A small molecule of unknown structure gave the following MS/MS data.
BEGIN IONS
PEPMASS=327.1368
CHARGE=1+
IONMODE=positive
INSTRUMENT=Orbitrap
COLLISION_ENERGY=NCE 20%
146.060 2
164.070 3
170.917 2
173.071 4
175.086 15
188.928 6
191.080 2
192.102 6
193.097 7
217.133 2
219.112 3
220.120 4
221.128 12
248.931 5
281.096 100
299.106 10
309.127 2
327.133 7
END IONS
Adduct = [M+H]+
Neutral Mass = 326.1300
Precursor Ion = C15H23N2O4S+
Neutral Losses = C2H6O (ethanol) to 281.096
Formula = C15H22N2O4S
Rdbe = 6
Groups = sulfonamide; carbamate; benzene ring
Smiles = CCCS(=O)(=O)N1CCc2ccc(NC(=O)OCC)cc2C1
